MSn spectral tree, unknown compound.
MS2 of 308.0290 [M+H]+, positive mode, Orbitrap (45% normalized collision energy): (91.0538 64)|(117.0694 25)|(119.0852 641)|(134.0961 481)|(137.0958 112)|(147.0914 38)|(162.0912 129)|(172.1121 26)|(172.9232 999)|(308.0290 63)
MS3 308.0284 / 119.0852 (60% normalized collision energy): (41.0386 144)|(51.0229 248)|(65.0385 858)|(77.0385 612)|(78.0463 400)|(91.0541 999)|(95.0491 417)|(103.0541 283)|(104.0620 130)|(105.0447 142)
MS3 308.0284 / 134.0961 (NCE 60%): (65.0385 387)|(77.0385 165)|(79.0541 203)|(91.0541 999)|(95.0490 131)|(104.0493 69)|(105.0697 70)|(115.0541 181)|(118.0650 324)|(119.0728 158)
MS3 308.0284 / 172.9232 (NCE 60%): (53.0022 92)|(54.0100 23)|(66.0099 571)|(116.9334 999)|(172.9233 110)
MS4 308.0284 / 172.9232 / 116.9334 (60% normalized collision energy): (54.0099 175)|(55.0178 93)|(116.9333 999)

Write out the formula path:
C14H15BrNO2+, minus C5H4BrNO2 gives C9H11+
C14H15BrNO2+, minus C5H3BrO2 gives C9H12N+
C14H15BrNO2+, minus C9H13N gives C5H2BrO2+, minus C2O2 gives C3H2Br+
formula	C14H14BrNO2
smiles	Cc1cc(C)c(NC(=O)c2ccc(Br)o2)c(C)c1
name	5-bromo-N-mesityl-2-furamide
